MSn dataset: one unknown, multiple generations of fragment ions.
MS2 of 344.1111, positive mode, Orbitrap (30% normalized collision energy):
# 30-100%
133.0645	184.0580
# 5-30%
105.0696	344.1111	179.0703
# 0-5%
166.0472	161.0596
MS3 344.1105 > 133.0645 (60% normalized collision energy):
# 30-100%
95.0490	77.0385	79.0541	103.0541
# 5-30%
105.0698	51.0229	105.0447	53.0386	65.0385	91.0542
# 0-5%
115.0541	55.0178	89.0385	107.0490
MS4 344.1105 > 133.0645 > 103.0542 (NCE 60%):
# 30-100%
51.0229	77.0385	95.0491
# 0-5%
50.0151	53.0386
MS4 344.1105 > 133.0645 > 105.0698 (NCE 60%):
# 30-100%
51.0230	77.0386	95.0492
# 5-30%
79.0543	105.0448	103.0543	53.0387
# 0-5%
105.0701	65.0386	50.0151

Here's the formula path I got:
C16H17F3NO4+ -(C7H8F3NO3)-> C9H9O+ -(CH2O)-> C8H7+
C16H17F3NO4+ -(C7H8F3NO3)-> C9H9O+ -(CO)-> C8H9+
adduct	[M+H]+
formula	C16H16F3NO4
smiles	O=C(C1COc2ccccc2C1)N1CCC(C(=O)O)(C(F)(F)F)C1
